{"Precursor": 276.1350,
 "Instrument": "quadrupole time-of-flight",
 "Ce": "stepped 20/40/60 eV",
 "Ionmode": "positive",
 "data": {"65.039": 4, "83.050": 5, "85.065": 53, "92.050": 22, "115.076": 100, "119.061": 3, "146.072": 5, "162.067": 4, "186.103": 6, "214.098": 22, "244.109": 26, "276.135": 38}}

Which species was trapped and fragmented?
[M+H]+
What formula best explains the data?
C14H17N3O3
Suggested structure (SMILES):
COC1(c2nc(-c3cccc(C)n3)no2)CCOCC1
Identify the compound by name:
2-[5-(4-methoxyoxan-4-yl)-1,2,4-oxadiazol-3-yl]-6-methylpyridine
